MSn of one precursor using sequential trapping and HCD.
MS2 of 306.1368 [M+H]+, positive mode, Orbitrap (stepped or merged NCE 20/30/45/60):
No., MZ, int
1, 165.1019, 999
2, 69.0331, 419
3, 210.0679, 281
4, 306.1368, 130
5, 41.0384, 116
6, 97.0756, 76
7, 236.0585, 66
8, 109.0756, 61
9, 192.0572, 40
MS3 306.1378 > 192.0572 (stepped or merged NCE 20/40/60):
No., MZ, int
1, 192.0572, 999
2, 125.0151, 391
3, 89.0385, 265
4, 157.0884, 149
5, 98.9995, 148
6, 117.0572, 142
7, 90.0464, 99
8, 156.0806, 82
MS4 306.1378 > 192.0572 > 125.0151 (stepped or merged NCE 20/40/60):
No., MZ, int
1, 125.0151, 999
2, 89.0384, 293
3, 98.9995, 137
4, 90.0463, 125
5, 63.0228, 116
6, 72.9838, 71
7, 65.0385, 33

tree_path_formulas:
C16H21ClN3O+ -(C5H10N2O)-> C11H11ClN+ -(C4H5N)-> C7H6Cl+
Q: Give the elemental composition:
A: C16H20ClN3O
Q: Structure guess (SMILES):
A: c1c(Cl)ccc(C)c1NC(=O)C(C)Cn1nc(C)cc1C
